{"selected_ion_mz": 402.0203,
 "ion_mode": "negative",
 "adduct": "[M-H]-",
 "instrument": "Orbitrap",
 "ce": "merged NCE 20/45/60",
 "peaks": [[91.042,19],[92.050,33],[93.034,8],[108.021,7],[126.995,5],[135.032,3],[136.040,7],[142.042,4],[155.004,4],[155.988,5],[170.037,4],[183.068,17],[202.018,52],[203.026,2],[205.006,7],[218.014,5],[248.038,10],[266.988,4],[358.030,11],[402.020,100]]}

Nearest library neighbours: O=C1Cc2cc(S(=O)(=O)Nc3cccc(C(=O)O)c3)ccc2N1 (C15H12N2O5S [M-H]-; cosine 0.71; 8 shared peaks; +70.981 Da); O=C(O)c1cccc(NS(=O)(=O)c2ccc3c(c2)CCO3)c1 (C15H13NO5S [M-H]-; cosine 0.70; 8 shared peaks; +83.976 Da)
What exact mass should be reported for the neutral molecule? 403.0281
What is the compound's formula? C19H14ClNO5S
How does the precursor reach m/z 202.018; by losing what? C12H5ClO
Propose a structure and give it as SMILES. O=C(O)c1cccc(NS(=O)(=O)c2ccc(Oc3ccccc3Cl)cc2)c1
